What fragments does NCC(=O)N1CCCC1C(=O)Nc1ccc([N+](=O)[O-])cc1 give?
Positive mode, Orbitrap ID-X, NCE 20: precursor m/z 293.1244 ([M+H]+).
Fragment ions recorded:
# intense [30-100%]
70.065 [C4H8N+]	127.086 [C6H11N2O+]
# moderate [5-30%]
155.081 [C7H11N2O2+]	236.103 [C11H14N3O3+]
